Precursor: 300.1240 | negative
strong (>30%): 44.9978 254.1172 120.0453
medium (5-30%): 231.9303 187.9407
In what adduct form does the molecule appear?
[M+HCOO]-
Predicted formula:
C16H17NO2
Likely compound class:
Benzenoids > Benzene and substituted derivatives > Phenethylamines
What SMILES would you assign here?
C(O)C(Cc1ccccc1)NC(=O)c1ccccc1
What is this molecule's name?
N-benzoylphenylalaninol
Instrument:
Orbitrap ID-X
Collision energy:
merged NCE 15/20/60
